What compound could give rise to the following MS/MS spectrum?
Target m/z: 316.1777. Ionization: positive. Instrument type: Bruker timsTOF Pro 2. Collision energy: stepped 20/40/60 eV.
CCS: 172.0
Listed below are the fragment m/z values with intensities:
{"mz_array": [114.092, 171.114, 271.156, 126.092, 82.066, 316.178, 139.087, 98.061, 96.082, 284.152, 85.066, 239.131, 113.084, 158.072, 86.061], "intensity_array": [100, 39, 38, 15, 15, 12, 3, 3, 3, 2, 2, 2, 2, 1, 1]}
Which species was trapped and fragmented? [M+H]+
What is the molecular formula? C16H21N5O2
What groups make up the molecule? amide, methoxy, tertiary amine, benzene ring, pyrrolidine
Can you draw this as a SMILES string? COCC1(C(N)=O)CCCN1Cc1ncnn1-c1ccccc1
